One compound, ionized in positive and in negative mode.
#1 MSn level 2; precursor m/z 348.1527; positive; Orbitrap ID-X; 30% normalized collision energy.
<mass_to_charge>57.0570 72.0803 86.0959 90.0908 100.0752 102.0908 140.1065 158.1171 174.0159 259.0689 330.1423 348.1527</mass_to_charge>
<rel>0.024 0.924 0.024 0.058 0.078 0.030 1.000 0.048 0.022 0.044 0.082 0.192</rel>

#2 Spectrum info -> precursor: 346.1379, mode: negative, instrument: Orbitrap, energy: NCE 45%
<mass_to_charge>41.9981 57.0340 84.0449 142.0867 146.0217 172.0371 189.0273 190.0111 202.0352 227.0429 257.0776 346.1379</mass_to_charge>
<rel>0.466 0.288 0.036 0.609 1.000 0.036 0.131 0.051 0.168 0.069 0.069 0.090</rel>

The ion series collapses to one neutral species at 347.1454 from 348.1527 as [M+H]+; 347.1452 from 346.1379 as [M-H]-.
Question: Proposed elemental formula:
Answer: C15H20F3N3O3
Question: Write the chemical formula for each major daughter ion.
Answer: from the [M-H]- precursor, 146.0217 C6H3F3N-, 142.0867 C7H12NO2-, 84.0449 C4H6NO-, 57.0340 C3H5O-, 41.9981 CNO-
Question: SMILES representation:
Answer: CC1COCC(CO)(CNC(=O)c2ccnc(C(F)(F)F)c2)N1C
